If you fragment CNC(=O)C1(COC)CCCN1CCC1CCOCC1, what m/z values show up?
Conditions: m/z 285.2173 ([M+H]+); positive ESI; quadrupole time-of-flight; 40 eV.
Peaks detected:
69.070, 10 = C5H9+ / 83.085, 12 = C6H11+ / 95.086, 17 = C7H11+ / 113.096, 76 = C7H13O+ / 114.094, 22 / 128.107, 18 = C7H14NO+ / 222.150, 10 = C13H20NO2+ / 226.181, 100 = C13H24NO2+
Ion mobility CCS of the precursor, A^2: 171.6
